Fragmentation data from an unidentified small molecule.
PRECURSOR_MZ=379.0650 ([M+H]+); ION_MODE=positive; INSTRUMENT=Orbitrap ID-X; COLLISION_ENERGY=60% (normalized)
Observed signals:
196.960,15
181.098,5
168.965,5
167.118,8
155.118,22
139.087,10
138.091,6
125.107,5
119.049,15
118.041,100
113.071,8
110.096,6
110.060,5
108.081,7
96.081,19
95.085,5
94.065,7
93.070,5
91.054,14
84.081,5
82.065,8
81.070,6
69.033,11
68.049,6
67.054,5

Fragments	196.960 C8H6BrO+; 155.118 C8H15N2O+; 139.087 C7H11N2O+; 119.049 C8H7O+; 118.041 C8H6O+; 96.081 C6H10N+; 91.054 C7H7+; 69.033 C4H5O+
Diagnostic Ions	91.054 = benzyl/tropylium
Formula	C17H19BrN2O3
Groups	amide; lactam; benzene ring; piperidine; aryl bromide
Smiles	C1C(=O)NCC12CCN(C(=O)C1COc3ccc(Br)cc31)CC2
